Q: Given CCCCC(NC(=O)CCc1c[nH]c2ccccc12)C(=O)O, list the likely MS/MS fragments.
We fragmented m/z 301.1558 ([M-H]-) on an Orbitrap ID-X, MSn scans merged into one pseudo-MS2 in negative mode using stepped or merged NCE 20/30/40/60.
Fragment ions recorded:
Tall, >30%	130.087
Medium, 5-30%	116.050 / 128.107 / 301.154
Short, <5%	82.066 / 172.097
